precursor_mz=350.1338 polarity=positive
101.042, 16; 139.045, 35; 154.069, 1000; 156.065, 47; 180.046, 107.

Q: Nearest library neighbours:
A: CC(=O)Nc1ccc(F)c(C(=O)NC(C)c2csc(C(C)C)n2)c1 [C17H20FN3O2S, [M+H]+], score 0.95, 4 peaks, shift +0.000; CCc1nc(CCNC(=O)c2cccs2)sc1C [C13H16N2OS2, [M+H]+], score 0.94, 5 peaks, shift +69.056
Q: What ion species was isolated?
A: [M+H]+
Q: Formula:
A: C17H20FN3O2S
Q: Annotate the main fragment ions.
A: 180.046 C9H7FNO2+, 139.045 C7H9NS+
Q: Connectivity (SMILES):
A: CCc1nc(CCNC(=O)c2cc(NC(C)=O)ccc2F)sc1C
Q: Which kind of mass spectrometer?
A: Bruker timsTOF Pro 2
Q: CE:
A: 40 eV
Q: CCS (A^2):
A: 182.3
